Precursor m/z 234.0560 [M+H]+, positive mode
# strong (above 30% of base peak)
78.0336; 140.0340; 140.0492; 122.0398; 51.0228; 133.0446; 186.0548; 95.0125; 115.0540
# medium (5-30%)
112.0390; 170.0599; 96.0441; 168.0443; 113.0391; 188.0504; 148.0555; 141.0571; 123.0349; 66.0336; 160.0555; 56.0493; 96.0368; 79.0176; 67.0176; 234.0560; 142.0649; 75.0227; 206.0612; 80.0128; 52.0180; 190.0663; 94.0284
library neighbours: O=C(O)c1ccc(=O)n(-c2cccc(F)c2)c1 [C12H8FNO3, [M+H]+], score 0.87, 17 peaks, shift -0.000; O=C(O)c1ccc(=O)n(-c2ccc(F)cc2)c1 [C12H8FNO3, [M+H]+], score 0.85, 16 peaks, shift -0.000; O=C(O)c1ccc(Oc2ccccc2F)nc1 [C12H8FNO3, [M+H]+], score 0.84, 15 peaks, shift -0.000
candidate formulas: C12H8FNO3 (-0.4 ppm), C5H14ClFN3O2P (-3.8 ppm), C7H11F4NOS (-4.4 ppm), C15H7NO2 (+4.5 ppm); 10 CHNOPSFCl formulas within 5 ppm
formula: C12H8FNO3
fragments: 186.0548 C11H8NO2+, 170.0599 C11H8NO+, 168.0443 C11H6NO+, 140.0492 C10H6N+, 140.0340 C6H6NO3+, 112.0390 C5H6NO2+, 96.0441 C5H6NO+, 78.0336 C5H4N+
smiles: O=C(O)c1ccc(=O)n(-c2ccccc2F)c1
instrument: Orbitrap ID-X
collision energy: NCE 60
